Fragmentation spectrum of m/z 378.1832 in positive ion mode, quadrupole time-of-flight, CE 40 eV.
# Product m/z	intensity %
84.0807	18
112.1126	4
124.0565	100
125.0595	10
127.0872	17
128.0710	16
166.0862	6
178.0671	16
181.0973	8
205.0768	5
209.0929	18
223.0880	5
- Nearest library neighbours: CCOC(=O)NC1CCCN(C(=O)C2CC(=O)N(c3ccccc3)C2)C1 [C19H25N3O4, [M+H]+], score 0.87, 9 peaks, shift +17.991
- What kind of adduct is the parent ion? [M+H]+
- Formula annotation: C19H24FN3O4
- Which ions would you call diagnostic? 84.0807 = tetrahydropyridinium (piperidine type)
- Which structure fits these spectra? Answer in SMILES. C1(C(=O)NC2CCN(C(=O)OCC)CC2)CC(=O)N(c2ccccc2F)C1
